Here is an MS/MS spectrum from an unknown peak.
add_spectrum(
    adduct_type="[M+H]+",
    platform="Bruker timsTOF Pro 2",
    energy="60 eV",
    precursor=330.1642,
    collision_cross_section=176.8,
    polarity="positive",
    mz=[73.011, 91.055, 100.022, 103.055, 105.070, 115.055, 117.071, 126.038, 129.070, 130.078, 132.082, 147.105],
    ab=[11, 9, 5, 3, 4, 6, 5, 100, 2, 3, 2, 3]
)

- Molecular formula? C18H23N3OS
- Write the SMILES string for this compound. Cc1csc(C(C)NC(=O)NC2(c3ccccc3)CC2(C)C)n1
